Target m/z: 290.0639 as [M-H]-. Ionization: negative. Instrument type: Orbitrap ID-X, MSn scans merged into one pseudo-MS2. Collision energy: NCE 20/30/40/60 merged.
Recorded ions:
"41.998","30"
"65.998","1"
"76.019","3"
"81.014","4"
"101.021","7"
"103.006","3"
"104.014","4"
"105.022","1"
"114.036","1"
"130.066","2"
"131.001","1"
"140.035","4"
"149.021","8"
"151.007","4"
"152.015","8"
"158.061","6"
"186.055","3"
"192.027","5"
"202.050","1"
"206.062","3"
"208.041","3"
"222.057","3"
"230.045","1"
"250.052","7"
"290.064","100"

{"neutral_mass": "291.0718", "candidate_formulas": "C10H17N3O3S2 (+0.1 ppm), C18H13NOS (-2.1 ppm), C12H12F3NO4 (-2.3 ppm); 22 CHNOPSFCl formulas within 5 ppm", "formula": "C12H12F3NO4", "diagnostic_ions": "41.998 = cyanate", "smiles": "Cc1occ(C(F)(F)F)c1C(=O)NCC1(C(=O)O)CC1"}
